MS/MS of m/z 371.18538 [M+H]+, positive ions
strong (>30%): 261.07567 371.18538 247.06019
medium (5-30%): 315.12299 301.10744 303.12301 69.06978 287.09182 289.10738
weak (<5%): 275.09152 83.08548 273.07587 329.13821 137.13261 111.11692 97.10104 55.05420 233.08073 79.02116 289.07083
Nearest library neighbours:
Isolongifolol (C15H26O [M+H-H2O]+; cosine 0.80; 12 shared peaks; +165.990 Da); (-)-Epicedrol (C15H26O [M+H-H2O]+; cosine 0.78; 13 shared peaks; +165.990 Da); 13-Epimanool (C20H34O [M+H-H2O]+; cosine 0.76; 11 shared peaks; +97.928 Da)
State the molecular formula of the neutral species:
C22H26O5
Structural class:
Naphthofurans
Proposed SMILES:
COC1=C(C)C(=O)c2c(cc(O)c3c2OC(C)C3(C)CCC=C(C)C)C1=O
What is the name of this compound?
Furaquinocin C
Instrument:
Orbitrap ID-X
CE:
NCE 20
